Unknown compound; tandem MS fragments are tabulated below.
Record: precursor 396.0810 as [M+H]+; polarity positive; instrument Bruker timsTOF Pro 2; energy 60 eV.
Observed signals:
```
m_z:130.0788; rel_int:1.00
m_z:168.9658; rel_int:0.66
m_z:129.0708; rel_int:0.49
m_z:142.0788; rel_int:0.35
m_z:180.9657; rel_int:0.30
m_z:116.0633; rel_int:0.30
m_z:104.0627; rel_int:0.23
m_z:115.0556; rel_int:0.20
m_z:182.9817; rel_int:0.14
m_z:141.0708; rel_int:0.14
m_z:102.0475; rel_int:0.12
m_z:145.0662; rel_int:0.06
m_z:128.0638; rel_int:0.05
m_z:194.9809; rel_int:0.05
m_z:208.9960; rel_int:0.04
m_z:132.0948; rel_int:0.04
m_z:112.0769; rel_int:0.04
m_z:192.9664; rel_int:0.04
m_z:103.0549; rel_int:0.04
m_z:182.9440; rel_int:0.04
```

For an [M+H]+ ion, the uncharged species has mass 396.0810 - 1.0073 = 395.0737 Da.
Allowing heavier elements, C18H22BrNO4 fits at +1.3 ppm (RDBE 8).
Proposed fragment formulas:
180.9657 C8H6Br+, loss of C10H17NO4
168.9658 C7H6Br+, loss of C11H17NO4
142.0788 C11H10+, loss of C7H13BrNO4
130.0788 C10H10+, loss of C8H13BrNO4
129.0708 C10H9+, loss of C8H14BrNO4
Taken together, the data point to 1-[4-(3-bromophenyl)oxane-4-carbonyl]piperidine-4-carboxylic acid (C18H22BrNO4; O=C(O)C1CCN(C(=O)C2(c3cccc(Br)c3)CCOCC2)CC1).
